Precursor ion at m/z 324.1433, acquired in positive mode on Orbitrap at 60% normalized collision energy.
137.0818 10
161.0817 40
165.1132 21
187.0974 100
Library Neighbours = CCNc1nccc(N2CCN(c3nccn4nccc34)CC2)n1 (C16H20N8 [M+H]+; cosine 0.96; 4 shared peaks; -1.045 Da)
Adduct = [M+Na]+
Neutral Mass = 301.1539
Candidate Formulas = C7H21ClFN9O (-0.3 ppm), C15H19N5O2 (+0.7 ppm), C12H23ClF3N3 (+2.7 ppm); 10 CHNOPSFCl formulas within 5 ppm
Formula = C15H19N5O2
Smiles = Cc1ccc(OC2CCCN(C(=O)Cn3cccn3)C2)nn1
